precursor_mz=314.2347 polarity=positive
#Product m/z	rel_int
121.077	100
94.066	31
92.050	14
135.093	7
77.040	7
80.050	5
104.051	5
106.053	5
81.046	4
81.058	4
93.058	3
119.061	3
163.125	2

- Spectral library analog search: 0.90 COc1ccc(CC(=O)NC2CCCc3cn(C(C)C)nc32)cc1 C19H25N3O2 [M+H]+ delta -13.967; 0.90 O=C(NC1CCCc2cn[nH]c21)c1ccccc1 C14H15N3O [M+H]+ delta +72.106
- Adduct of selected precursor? [M+H]+
- Formula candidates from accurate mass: C18H27N5 (+2.5 ppm), C17H32ClN3 (-3.4 ppm), C17H31NO4 (+6.8 ppm), C15H31N5S (-8.3 ppm); 6 CHNOPSFCl formulas within 10 ppm
- Candidate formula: C18H27N5
- Which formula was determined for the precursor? C18H28N5+
- What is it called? N-{[2-(dimethylamino)pyridin-3-yl]methyl}-1-(propan-2-yl)-4,5,6,7-tetrahydro-1H-indazol-7-amine
- Tentative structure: CN(C)c1ncccc1CNC1CCCc2cnn(C(C)C)c21
- Instrument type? Bruker timsTOF Pro 2
- Which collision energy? 60 eV
- CCS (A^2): 173.6
